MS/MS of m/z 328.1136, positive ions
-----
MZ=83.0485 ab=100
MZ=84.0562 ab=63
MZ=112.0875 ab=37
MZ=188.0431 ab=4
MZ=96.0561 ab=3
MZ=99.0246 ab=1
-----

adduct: [M+H]+
candidate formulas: C14H18FN3O3S (+3.2 ppm), C12H20F3N3S2 (+3.8 ppm), C7H18F4N5O3P (-6.2 ppm), C8H19FN7O2PS (+6.3 ppm), C12H22ClNO7 (-6.6 ppm); 57 CHNOPSFCl formulas within 10 ppm
formula: C14H18FN3O3S
groups: sulfonamide, benzene ring, pyrazole, aryl fluoride
smiles: CCn1nccc1NS(=O)(=O)c1cc(F)ccc1OC(C)C
instrument: Bruker timsTOF Pro 2
collision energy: 60 eV
ccs: 172.4
